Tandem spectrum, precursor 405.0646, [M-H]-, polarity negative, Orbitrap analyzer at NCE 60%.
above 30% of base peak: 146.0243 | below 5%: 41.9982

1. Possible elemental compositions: C22H15ClN2O4 (-0.4 ppm), C14H15N8O3PS (-1.6 ppm), C12H18N6O6S2 (-2.6 ppm); 122 CHNOPSFCl formulas within 5 ppm
2. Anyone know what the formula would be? C22H15ClN2O4
3. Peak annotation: 146.0243 C8H4NO2-
4. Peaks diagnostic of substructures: 41.9982 = cyanate
5. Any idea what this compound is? CPPHA
6. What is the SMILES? O=C(Nc1ccc(Cl)cc1CN1C(=O)c2ccccc2C1=O)c1ccccc1O
